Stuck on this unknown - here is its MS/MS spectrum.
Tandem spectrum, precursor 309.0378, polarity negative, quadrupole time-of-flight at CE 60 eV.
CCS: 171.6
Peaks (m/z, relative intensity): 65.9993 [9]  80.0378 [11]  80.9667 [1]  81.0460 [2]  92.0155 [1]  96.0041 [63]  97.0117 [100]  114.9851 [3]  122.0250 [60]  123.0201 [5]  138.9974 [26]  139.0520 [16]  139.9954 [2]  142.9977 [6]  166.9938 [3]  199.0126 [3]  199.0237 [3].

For [M-H]- the neutral molecule weighs 309.0378 + 1.0073 = 310.0451.
Of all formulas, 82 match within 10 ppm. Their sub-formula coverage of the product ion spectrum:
C13H14N2O3S2 +1.6 ppm, 100%
C10H15FN2O4S2 -2.1 ppm, 100%
C9H10F3N4O3P +2.6 ppm, 100%
Candidate C13H14N2O3S2 preferred (+1.6 ppm, RDBE 8); candidates such as C10H15FN2O4S2 achieve the same coverage only with more heteroatom kinds.
With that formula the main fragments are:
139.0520 C6H7N2O2-, loss of C7H6OS2
138.9974 C5H3N2OS-, loss of C8H10O2S
123.0201 C5H3N2O2-, loss of C8H10OS2
122.0250 C6H4NO2-, loss of C7H9NOS2
97.0117 C5H5S-, loss of C8H8N2O3S
96.0041 C5H4S-, loss of C8H9N2O3S
80.0378 C4H4N2-, loss of C9H9O3S2
Each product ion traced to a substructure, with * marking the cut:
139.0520 *C(=O)c1c(*)nc(=O)[nH]c1C
138.9974 *Sc1nc(=O)[nH]c(C)c1*
97.0117 *Cc1cccs1
96.0041 *Cc1cccs1
The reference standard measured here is methyl 6-methyl-2-oxo-4-{[2-(thiophen-2-yl)ethyl]sulfanyl}-1,2-dihydropyrimidine-5-carboxylate, C13H14N2O3S2, COC(=O)c1c(SCCc2cccs2)nc(=O)[nH]c1C.
Isomers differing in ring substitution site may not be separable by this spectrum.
